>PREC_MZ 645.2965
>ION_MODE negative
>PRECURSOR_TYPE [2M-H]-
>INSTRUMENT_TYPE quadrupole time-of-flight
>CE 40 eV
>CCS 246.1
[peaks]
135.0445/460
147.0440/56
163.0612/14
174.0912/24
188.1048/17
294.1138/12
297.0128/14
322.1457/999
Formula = C20H21NO3
Fragments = 322.1457 C20H20NO3-; 147.0440 C9H7O2-; 135.0445 C8H7O2-
Smiles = c1ccccc1C1(C(=O)N2CCOc3ccc(O)cc3C2)CCC1
